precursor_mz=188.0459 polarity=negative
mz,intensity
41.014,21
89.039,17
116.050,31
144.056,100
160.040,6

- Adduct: [M-H]-
- Candidate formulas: C6H11ClF3N (-0.2 ppm), C9H7N3O2 (-3.4 ppm)
- Candidate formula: C9H7N3O2
- What's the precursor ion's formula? C9H6N3O2-
- Resolved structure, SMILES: c1(-c2ccc(C(=O)O)cc2)ncn[nH]1
- Instrument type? Orbitrap ID-X
- Energy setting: NCE 60
